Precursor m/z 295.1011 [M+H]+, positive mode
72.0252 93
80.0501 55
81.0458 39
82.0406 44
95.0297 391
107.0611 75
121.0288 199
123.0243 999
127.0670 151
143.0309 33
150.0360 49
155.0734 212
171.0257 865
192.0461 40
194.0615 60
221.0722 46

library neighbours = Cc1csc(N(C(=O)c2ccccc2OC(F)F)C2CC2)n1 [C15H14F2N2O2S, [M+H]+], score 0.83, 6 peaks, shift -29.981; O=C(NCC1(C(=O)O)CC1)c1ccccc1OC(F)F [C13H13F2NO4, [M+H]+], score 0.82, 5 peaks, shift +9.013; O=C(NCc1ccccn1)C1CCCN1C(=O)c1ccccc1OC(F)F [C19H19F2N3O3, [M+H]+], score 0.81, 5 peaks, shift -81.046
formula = C13H12F2N4O2
fragments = 171.0257 C8H5F2O2+, 123.0243 C7H4FO+, 95.0297 C6H4F+
groups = amide; benzene ring
smiles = c1cccc(C(=O)N2CCn3cnnc3C2)c1OC(F)F
instrument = Bruker timsTOF Pro 2
collision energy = 40 eV
ccs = 159.6
